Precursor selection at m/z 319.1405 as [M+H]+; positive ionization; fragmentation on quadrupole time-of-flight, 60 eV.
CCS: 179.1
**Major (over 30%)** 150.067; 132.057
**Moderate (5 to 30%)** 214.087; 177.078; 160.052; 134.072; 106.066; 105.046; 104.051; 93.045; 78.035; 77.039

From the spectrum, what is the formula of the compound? C15H18N4O4. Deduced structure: Cc1[nH]nc2ncc(C(=O)NC3(CC(=O)O)CCOCC3)cc12.
